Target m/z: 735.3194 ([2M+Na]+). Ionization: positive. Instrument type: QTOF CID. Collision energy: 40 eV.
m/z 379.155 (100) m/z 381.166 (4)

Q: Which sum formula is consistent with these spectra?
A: C19H21FN4O2
Q: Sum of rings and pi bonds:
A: 11
